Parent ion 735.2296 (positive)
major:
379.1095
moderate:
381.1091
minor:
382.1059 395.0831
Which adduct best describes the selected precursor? [2M+Na]+
Proposed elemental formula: C19H20N2O3S
Which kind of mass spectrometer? Bruker timsTOF Pro 2
CE: 20 eV
Collision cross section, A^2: 263.3
